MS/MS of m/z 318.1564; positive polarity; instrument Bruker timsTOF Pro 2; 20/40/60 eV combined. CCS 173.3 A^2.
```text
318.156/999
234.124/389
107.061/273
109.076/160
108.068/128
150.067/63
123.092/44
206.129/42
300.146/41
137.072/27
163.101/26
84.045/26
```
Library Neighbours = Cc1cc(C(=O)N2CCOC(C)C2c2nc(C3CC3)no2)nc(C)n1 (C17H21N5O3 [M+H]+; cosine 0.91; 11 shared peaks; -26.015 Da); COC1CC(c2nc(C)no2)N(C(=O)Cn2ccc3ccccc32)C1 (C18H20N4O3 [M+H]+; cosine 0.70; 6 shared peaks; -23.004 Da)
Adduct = [M+H]+
Formula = C15H19N5O3
Precursor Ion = C15H20N5O3+
Fragments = 234.124 C12H16N3O2+, 150.067 C7H8N3O+, 109.076 C6H9N2+, 108.068 C6H8N2+, 107.061 C6H7N2+
Smiles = Cc1cc(C(=O)N2CCOC(C)C2c2nc(C)no2)nc(C)n1
Name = (2R,3S)-4-(2,6-dimethylpyrimidine-4-carbonyl)-2-methyl-3-(3-methyl-1,2,4-oxadiazol-5-yl)morpholine
